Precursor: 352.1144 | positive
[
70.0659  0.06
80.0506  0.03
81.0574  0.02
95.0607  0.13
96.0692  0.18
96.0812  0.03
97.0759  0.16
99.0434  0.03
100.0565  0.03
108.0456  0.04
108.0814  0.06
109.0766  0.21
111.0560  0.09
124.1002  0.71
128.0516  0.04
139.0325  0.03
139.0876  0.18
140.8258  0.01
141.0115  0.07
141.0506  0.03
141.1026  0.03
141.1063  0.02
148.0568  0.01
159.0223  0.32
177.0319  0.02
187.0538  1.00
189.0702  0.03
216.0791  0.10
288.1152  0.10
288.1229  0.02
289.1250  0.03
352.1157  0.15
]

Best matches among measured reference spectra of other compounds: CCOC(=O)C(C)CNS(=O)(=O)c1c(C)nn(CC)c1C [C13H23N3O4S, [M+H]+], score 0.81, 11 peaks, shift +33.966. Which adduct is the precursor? [M+H]+. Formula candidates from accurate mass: C13H19F2N3O4S (+2.0 ppm), C16H16ClF2N5 (+2.5 ppm), C11H21F4N3OS2 (+2.6 ppm), C14H20F3N3S2 (+5.8 ppm), C21H18FNOS (-6.2 ppm); 92 CHNOPSFCl formulas within 10 ppm. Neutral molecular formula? C13H19F2N3O4S. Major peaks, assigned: 187.0538 C7H11N2O2S+; 159.0223 C5H7N2O2S+; 124.1002 C7H12N2+; 97.0759 C5H9N2+; 96.0692 C5H8N2+. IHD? 5. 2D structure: CCn1nc(C)c(S(=O)(=O)N2CCC(C(=O)O)C(F)(F)C2)c1C. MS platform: Bruker timsTOF Pro 2. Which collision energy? 40 eV. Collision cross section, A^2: 172.3.
